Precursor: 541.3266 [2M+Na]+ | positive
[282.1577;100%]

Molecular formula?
C15H21N3O
Give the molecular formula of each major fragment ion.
282.1577 C15H21N3NaO+
Instrument:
Bruker timsTOF Pro 2
CE:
20/40/60 eV combined
Collision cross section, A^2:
250.0
